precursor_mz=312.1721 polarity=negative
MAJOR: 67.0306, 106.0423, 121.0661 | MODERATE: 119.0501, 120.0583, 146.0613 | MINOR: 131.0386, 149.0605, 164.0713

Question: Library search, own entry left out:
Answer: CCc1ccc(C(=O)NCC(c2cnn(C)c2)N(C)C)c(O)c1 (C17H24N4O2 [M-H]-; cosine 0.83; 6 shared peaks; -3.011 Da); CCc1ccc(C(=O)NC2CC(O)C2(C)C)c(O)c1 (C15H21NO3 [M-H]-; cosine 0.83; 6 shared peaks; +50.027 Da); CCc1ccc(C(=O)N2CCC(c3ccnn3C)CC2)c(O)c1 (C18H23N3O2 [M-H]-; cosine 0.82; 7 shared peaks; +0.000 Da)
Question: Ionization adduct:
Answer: [M-H]-
Question: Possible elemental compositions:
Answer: C10H25ClFN7O (+0.2 ppm), C11H23N9S (-1.1 ppm), C18H23N3O2 (+1.1 ppm), C12H28ClN3O4 (+8.1 ppm), C11H28N3O5P (+8.7 ppm); 26 CHNOPSFCl formulas within 10 ppm
Question: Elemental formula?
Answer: C18H23N3O2
Question: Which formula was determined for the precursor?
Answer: C18H22N3O2-
Question: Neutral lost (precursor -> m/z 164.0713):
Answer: C9H12N2
Question: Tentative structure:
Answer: CCc1ccc(C(=O)N2CCC(Cn3cccn3)CC2)c(O)c1
Question: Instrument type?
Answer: Bruker timsTOF Pro 2
Question: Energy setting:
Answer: 60 eV
Question: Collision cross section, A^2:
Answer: 179.3
